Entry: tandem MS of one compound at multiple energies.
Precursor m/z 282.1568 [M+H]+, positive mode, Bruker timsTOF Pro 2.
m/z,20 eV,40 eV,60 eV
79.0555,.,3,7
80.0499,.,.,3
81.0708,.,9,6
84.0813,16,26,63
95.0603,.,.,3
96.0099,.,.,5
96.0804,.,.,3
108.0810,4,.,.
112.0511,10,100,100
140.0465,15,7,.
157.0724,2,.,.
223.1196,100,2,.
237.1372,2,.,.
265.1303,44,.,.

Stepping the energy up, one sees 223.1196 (C10H15N4O2+) lose its lead to 112.0511 (C4H6N3O+).
Question: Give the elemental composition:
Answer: C12H19N5O3
Question: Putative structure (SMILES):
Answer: Cn1cnn(CC(=O)N2CCCCC2CC(N)=O)c1=O
